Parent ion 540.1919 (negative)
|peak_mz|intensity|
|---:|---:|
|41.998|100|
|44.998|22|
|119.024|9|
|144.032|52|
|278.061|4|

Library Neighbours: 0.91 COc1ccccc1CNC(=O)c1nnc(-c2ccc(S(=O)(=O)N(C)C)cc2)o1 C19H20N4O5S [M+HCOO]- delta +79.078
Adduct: [M+HCOO]-
Candidate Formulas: C25H29N5O4S (-0.7 ppm), C15H35FN5O8PS (+1.8 ppm), C21H38Cl2F3NO2S (-3.1 ppm), C21H31F2NO10 (+4.2 ppm), C23H28F3N5O2S (+4.3 ppm); 139 CHNOPSFCl formulas within 5 ppm
Formula: C25H29N5O4S
Groups: amide, aniline nitrogen, sulfonamide, benzene ring, pyrrolidine
Smiles: c1cc(-c2nnc(C(=O)NCCCN3CCCc4ccccc43)o2)ccc1S(=O)(=O)N1CCCC1
Instrument: Orbitrap ID-X
Collision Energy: NCE 60%
